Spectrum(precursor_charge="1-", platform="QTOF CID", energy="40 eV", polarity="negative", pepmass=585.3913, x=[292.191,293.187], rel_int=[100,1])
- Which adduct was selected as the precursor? [2M-H]-
- Mass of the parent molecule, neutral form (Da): 293.1991
- What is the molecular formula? C17H27NO3
- Main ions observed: 292.191 C17H26NO3-
